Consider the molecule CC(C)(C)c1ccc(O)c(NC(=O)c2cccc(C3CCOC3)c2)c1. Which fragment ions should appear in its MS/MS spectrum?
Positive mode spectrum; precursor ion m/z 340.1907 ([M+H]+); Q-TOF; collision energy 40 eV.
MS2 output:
Peak m/z	INTENSITY	label
91.055	0.06	C7H7+
119.050	0.10	C8H7O+
129.070	0.03	C10H9+
131.086	0.04	C10H11+
145.065	0.04	C10H9O+
147.081	0.05	C10H11O+
157.065	0.04	C11H9O+
175.076	1.00	C11H11O2+
CCS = 191.8
